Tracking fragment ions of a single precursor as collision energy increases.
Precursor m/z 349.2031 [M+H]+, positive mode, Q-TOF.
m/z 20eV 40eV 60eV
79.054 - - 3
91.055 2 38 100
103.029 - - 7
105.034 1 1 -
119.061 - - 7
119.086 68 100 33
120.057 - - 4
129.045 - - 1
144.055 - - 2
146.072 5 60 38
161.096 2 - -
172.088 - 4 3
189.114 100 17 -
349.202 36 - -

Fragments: 189.114 C10H13N4+; 146.072 C8H8N3+; 119.086 C9H11+
Formula: C21H24N4O
Smiles: CC(C)(CC(=O)N1CCN(c2cc(C#N)ccn2)CC1)c1ccccc1
